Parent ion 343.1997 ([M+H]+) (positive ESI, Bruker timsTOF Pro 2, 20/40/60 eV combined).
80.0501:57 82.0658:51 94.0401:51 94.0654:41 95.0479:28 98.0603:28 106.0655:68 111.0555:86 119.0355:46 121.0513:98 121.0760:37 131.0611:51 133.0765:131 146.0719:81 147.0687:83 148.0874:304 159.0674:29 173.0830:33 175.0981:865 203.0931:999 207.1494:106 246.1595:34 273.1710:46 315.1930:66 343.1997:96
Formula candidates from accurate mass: C13H31FN4OS2 (+0.3 ppm), C16H22N8O (+2.2 ppm), C17H33Cl2FO (+9.3 ppm); 35 CHNOPSFCl formulas within 10 ppm
State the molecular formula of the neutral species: C16H22N8O
Ring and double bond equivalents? 10
Elucidated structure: CCN(CC(C)C#N)C(=O)C1CCN(c2cncc3nnnn23)CC1
